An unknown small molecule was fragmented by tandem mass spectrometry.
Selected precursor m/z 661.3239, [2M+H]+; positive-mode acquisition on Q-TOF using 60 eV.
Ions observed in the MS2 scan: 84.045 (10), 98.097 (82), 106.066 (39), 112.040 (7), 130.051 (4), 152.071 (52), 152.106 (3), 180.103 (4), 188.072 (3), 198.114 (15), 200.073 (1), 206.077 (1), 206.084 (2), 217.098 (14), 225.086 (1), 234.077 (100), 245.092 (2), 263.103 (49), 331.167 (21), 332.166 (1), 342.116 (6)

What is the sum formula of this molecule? C18H22N2O4
Can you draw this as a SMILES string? C1C(C(=O)N(CC(=O)O)c2ccccc2)CC(=O)N1C1CCCC1
